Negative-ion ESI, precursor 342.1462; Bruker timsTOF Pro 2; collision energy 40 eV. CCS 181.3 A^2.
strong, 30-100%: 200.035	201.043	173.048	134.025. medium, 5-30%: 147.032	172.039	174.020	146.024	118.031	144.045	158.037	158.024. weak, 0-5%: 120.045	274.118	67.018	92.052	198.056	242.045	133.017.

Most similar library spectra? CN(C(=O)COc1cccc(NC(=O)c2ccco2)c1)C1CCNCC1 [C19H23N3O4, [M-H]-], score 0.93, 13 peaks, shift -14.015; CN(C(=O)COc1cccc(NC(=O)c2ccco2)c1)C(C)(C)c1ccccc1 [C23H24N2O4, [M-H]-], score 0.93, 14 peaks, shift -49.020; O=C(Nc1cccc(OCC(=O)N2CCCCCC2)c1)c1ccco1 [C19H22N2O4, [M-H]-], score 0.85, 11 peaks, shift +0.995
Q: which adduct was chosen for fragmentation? [M-H]-
Which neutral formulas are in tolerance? C18H21N3O4 (+0.8 ppm), C13H24F3N3O2S (-1.9 ppm), C13H30ClN3OS2 (+4.6 ppm), C18H21F4NO (-7.1 ppm); 52 CHNOPSFCl formulas within 10 ppm
From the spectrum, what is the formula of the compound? C18H21N3O4
Assigned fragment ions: 201.043 C11H7NO3-; 200.035 C11H6NO3-; 173.048 C10H7NO2-; 147.032 C8H5NO2-; 134.025 C7H4NO2-
Substructures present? amide; secondary amine; benzene ring; pyrrolidine; furan
Identify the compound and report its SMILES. CN(C(=O)COc1cccc(NC(=O)c2ccco2)c1)C1CCNC1
